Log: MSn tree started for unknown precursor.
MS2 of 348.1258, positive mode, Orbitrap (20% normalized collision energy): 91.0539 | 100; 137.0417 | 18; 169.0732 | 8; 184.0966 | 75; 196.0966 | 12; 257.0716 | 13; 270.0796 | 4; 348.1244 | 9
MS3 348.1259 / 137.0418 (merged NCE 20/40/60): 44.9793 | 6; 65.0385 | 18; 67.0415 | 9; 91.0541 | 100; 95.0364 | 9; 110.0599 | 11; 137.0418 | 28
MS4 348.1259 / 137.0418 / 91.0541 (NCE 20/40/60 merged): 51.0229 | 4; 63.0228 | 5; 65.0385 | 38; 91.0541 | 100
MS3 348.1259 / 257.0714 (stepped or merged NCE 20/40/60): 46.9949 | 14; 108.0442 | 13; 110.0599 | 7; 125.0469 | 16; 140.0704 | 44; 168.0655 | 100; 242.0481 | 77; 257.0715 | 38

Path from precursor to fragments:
C18H22NO4S+, minus C10H13NO4 gives C8H9S+, minus CH2S gives C7H7+
C18H22NO4S+, minus C7H7 gives C11H15NO4S+
PRECURSOR_TYPE:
[M+H]+
Which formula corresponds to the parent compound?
C18H21NO4S
Predicted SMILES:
COc1cc(NC(=O)CSCc2ccccc2)cc(OC)c1OC
